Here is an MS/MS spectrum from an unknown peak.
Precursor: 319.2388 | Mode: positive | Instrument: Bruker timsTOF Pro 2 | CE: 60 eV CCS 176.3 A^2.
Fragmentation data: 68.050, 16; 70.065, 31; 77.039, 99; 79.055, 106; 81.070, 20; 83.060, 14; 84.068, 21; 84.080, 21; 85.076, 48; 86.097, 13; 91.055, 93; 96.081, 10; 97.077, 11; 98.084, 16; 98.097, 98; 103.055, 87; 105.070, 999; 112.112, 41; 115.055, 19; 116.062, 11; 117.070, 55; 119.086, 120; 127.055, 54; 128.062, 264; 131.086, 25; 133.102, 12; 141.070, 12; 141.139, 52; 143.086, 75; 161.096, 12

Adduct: [M+H]+
Formula: C19H30N2O2
Smiles: Cc1ccc(CCCC(=O)N2CCN(CC(C)(C)O)CC2)cc1
